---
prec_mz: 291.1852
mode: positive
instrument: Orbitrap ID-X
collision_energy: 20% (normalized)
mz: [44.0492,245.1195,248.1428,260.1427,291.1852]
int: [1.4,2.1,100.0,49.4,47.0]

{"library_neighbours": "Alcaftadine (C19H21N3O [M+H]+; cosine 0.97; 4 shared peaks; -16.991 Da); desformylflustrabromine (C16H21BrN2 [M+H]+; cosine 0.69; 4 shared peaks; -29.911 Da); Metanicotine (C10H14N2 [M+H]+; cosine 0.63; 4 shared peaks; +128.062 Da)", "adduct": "[M+H]+", "formula": "C20H22N2", "precursor_ion": "C20H23N2+", "fragments": "260.1427 C19H18N+, 248.1428 C18H18N+", "neutral_losses": "CH5N (methylamine) to 260.1427", "smiles": "CN1CCC(=C2c3ccccc3CCc3cccnc32)CC1", "name": "Azatadine"}
